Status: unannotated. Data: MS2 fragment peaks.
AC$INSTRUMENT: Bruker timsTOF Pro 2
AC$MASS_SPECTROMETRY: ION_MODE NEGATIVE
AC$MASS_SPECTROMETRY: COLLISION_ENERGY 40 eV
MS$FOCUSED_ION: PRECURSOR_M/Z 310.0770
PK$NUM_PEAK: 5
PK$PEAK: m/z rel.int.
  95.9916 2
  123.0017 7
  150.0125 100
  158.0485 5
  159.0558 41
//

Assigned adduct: [M-H]-. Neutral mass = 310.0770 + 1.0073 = 311.0843 Da.
52 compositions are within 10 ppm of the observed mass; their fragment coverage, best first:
C7H15ClFN9S -0.3 ppm, 100%
C15H13N5OS +0.6 ppm, 100%
C12H11F2N5O3 +4.1 ppm, 100%
No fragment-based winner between C15H13N5OS and C12H11F2N5O3; C15H13N5OS is assigned (+0.6 ppm, RDBE 12).
Given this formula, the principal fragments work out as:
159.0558 C9H7N2O-, loss of C6H5N3S
150.0125 C6H4N3S-, loss of C9H8N2O
Annotated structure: 5-[1-({thieno[2,3-d]pyrimidin-4-yl}amino)ethyl]-2,3-dihydro-1H-1,3-benzodiazol-2-one (C15H13N5OS), CC(Nc1ncnc2sccc12)c1ccc2[nH]c(=O)[nH]c2c1
